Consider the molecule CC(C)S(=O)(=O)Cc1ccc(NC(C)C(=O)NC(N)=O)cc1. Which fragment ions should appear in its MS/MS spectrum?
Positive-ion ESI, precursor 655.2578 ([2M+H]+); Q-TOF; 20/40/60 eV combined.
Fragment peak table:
121.064[0.04],132.081[0.06] [C9H10N+],177.103[0.28] [C10H13N2O+],203.082[0.38] [C11H11N2O2+],220.108[1.00] [C11H14N3O2+],240.106[0.04] [C12H18NO2S+],328.132[0.30] [C14H22N3O4S+]
CCS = 239.0
